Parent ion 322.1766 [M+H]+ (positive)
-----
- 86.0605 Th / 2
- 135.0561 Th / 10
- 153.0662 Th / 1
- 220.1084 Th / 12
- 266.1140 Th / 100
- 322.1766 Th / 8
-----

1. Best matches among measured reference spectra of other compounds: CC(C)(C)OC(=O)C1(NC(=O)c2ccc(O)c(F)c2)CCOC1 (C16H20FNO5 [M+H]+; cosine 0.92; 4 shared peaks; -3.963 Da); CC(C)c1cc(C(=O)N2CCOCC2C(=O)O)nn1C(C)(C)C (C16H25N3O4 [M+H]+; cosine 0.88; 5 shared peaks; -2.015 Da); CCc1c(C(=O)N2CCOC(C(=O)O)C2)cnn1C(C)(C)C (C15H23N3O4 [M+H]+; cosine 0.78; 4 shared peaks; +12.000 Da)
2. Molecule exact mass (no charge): 321.1689
3. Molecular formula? C16H23N3O4
4. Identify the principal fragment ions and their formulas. 266.1140 C12H16N3O4+, 220.1084 C11H14N3O2+, 135.0561 C7H7N2O+
5. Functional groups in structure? carboxylic acid; amide; morpholine; pyrazole
6. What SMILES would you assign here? n1(C(C)(C)C)nc(C(=O)N2CCOC(C(=O)O)C2)cc1C1CC1
7. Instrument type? Bruker timsTOF Pro 2
8. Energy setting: 20 eV
9. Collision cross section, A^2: 174.6
